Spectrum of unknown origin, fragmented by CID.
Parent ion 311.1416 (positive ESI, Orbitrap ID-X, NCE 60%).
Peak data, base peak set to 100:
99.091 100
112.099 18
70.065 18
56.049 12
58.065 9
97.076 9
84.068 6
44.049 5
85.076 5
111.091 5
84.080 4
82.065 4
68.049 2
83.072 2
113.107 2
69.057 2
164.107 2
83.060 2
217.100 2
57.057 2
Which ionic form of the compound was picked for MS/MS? [M+H]+
Empirical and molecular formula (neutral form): C15H22N2O3S
Tentative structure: O=S(=O)(C1CC1)N1CCN(CCOc2ccccc2)CC1
